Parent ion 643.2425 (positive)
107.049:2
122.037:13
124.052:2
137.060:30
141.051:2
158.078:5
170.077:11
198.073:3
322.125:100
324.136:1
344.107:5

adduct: [2M+H]+
formula: C17H17F2NO3
groups: amide; methoxy; benzene ring; aryl fluoride
smiles: COc1ccccc1OCC(=O)NCCc1cc(F)cc(F)c1
instrument: Bruker timsTOF Pro 2
collision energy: stepped 20/40/60 eV
ccs: 238.4
